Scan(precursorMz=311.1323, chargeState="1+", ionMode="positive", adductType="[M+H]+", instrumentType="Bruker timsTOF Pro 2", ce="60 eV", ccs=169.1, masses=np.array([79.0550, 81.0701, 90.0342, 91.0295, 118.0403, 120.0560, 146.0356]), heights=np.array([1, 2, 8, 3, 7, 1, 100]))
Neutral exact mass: 310.1241
Formula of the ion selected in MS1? C14H17F2N4O2+
Fragment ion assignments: 118.0403 C6H4N3+
Candidate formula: C14H16F2N4O2
What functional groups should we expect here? amide; pyrazole
Structure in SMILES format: c1cnn2ncc(C(=O)NC3CCCCC3OC(F)F)c2c1
